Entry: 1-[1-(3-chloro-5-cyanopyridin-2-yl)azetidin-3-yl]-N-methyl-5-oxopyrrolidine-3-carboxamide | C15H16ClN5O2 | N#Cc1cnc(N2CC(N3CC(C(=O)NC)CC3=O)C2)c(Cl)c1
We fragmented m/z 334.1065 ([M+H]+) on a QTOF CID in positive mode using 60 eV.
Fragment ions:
101.0142 ... 9 C6HN2+
103.0297 ... 16 C6H3N2+
109.9797 ... 16 C5HClN+
129.0453 ... 10 C8H5N2+
136.9907 ... 100 C6H2ClN2+
139.0062 ... 12 C6H4ClN2+
153.0094 ... 13
156.0563 ... 58 C9H6N3+
166.0174 ... 69 C7H5ClN3+
191.0252 ... 11
192.0331 ... 98 C9H7ClN3+
204.0332 ... 11 C10H7ClN3+
Collision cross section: 170.4
